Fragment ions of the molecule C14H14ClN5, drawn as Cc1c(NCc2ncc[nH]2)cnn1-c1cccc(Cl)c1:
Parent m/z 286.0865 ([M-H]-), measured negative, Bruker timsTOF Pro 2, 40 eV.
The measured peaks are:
+ <5%:
105.0462,117.0439,154.0534 [C10H6N2-],206.0527
++ 5-30%:
116.0505,179.0348,179.0392 [C9H8ClN2-]
+++ >30%:
164.0147
Collision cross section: 171.5
